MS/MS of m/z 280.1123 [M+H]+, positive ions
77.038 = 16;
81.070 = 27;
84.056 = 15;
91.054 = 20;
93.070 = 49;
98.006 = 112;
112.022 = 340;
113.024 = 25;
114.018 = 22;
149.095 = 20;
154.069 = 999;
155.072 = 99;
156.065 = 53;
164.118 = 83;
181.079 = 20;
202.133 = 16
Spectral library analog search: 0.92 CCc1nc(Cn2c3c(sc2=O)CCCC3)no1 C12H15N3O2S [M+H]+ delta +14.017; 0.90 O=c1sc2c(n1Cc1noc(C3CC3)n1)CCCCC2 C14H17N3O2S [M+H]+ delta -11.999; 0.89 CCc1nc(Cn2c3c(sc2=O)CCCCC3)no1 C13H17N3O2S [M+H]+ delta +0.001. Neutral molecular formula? C13H17N3O2S. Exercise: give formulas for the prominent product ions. 154.069 C8H12NS+; 112.022 C5H6NS+; 98.006 C4H4NS+. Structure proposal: CCc1nc(Cn2c3c(sc2=O)CC(C)CC3)no1. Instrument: Bruker timsTOF Pro 2. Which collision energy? 40 eV. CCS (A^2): 161.2.
